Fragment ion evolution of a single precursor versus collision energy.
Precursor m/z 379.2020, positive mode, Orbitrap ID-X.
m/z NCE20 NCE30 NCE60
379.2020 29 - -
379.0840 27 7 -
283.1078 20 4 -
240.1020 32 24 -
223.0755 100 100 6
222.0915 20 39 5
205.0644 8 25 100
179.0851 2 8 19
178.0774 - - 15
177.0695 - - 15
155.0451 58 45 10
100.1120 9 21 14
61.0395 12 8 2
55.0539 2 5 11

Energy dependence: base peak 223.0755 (C15H11O2+) at low CE -> 205.0644 (C15H9O+) at high CE.
1. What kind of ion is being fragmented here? [M+H]+
2. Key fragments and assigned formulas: 283.1078 C16H15N2O3+, 240.1020 C15H14NO2+, 223.0755 C15H11O2+, 222.0915 C15H12NO+, 205.0644 C15H9O+, 179.0851 C14H11+, 178.0774 C14H10+, 177.0695 C14H9+
3. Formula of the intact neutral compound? C23H26N2O3
4. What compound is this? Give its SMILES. CC1=C(C(=O)OC2CCCCCC2)C(c2cccc3ccccc23)NC(=O)N1
